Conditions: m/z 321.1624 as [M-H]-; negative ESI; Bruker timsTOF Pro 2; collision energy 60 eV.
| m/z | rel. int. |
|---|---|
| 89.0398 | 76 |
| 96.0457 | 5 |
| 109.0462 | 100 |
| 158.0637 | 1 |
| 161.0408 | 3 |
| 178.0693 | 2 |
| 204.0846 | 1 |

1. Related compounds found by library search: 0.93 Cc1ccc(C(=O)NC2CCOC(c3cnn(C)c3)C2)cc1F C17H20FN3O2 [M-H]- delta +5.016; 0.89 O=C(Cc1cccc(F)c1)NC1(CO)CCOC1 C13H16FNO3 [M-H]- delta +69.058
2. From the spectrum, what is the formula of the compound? C17H23FN2O3
3. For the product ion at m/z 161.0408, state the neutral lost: C7H16N2O2
4. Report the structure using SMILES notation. COCCC(=O)N1CCC(NC(=O)c2ccc(F)cc2C)CC1
